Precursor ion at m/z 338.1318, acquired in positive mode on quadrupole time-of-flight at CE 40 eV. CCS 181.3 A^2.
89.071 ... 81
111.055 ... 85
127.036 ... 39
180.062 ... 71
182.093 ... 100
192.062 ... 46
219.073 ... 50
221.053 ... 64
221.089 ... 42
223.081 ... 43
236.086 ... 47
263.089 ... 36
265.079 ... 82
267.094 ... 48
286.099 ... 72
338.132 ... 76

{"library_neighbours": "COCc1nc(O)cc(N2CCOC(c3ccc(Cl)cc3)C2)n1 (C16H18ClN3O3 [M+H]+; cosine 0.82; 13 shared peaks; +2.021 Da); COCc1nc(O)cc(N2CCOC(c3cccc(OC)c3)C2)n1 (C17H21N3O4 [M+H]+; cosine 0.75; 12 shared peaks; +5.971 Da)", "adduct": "[M+H]+", "candidate_formulas": "C16H17F2N3O3 (+2.2 ppm), C21H20ClNO (+3.5 ppm), C11H17F6N3O2 (+6.0 ppm), C11H15F4N7O (-8.6 ppm), C14H25FNO3PS (-9.4 ppm); 59 CHNOPSFCl formulas within 10 ppm", "formula": "C16H17F2N3O3", "groups": "methoxy, benzene ring, morpholine, pyrimidine, aryl fluoride", "name": "6-[2-(3,4-difluorophenyl)morpholin-4-yl]-2-(methoxymethyl)pyrimidin-4-ol", "smiles": "c1(N2CCOC(c3ccc(F)c(F)c3)C2)cc(O)nc(COC)n1"}
